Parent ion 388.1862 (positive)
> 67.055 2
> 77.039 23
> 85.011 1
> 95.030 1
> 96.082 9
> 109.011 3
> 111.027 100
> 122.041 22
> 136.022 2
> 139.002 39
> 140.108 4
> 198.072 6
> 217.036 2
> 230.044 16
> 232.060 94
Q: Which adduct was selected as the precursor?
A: [M+H]+
Q: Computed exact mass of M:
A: 387.1781
Q: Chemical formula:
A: C21H26FN3OS
Q: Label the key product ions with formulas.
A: 232.060 C13H11FNS+; 230.044 C13H9FNS+; 140.108 C8H14NO+; 96.082 C6H10N+
Q: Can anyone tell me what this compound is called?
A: N-[2-(4-fluorophenyl)-4,5,6,7-tetrahydro-1,3-benzothiazol-7-yl]-2-(1-methylpiperidin-4-yl)acetamide
Q: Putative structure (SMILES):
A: CN1CCC(CC(=O)NC2CCCc3nc(-c4ccc(F)cc4)sc32)CC1
Q: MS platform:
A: Bruker timsTOF Pro 2
Q: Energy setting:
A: 60 eV
Q: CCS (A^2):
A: 198.0
